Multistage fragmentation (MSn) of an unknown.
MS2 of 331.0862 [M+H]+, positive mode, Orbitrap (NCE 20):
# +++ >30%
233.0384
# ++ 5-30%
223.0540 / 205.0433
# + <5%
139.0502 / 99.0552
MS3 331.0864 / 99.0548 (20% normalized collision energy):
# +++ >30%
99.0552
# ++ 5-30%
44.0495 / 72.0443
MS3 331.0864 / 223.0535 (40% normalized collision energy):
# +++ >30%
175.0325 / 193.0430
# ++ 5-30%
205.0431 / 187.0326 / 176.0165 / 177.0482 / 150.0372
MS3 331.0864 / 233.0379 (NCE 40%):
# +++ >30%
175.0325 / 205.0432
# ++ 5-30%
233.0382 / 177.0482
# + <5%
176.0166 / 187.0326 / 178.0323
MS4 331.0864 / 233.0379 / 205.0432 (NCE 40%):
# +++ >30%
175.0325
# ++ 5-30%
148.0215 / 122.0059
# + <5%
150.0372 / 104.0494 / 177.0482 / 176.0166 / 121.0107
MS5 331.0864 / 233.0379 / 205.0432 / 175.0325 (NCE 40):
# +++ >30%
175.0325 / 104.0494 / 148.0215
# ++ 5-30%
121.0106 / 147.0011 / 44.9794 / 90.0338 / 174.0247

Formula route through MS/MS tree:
C15H15N4O3S+, minus C11H8N2O2S gives C4H7N2O+
C15H15N4O3S+, minus C4H6N2O gives C11H9N2O2S+, minus CO gives C10H9N2OS+, minus CH2O gives C9H7N2S+
Best-fit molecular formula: C15H14N4O3S
Structure, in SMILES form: Cc1cc(NC(=O)Cn2cnc3sc4c(c3c2=O)CCC4)no1
